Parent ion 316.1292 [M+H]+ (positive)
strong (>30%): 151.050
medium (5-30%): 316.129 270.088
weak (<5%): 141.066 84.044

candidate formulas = C16H17N3O4 (+0.1 ppm), C10H26N3O2PS2 (+4.8 ppm), C19H16F3N (-5.0 ppm); 22 CHNOPSFCl formulas within 5 ppm
formula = C16H17N3O4
groups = ester; amide; benzene ring; pyrimidine
smiles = CCOC(=O)c1ccccc1NC(=O)Cn1cnc(C)cc1=O
instrument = Orbitrap ID-X
collision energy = NCE 20%
